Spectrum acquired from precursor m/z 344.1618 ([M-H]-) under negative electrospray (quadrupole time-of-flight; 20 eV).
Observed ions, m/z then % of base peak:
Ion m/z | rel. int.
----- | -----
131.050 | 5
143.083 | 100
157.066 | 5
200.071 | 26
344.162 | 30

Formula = C18H23N3O4
Fragments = 200.071 C12H10NO2-, 143.083 C6H11N2O2-, 131.050 C9H7O-
Groups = lactam, methoxy, urea, benzene ring, furan
Smiles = COCCN1CN(C(=O)NC(C)c2oc3ccccc3c2C)CC1=O
